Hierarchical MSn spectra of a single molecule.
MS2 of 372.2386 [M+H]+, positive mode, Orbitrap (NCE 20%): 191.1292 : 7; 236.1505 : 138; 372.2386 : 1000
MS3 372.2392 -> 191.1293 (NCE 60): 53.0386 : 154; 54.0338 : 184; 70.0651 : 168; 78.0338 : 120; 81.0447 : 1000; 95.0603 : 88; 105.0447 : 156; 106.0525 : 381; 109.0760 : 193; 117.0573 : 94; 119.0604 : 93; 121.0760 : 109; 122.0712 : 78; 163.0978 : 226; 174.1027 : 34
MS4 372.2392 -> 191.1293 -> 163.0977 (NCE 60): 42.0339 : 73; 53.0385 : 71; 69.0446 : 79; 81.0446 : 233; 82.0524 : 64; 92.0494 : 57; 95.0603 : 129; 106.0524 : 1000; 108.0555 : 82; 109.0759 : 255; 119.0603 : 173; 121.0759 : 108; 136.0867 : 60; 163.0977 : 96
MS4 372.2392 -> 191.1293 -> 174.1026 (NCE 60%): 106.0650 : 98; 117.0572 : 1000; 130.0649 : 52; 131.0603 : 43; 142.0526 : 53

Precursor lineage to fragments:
C20H30N5O2+ -(C10H15NO2)-> C10H15N4+ -(C2H4)-> C8H11N4+
C20H30N5O2+ -(C10H15NO2)-> C10H15N4+ -(H3N)-> C10H12N3+
FORMULA	C20H29N5O2
SMILES	Cc1nc(C(=O)N2CC=CCC23CCOCC3)nc(N2CCC(N)C2)c1C
